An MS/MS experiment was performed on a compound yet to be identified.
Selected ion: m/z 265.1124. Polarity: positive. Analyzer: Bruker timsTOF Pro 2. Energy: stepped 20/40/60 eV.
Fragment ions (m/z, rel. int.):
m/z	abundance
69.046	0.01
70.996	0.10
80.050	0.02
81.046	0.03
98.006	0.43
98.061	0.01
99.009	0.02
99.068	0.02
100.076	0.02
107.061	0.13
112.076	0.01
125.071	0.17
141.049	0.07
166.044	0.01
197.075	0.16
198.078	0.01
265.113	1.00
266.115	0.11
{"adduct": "[M+H]+", "formula": "C12H16N4OS", "smiles": "c1cnn(CC2CN(Cc3cscn3)CCO2)c1"}
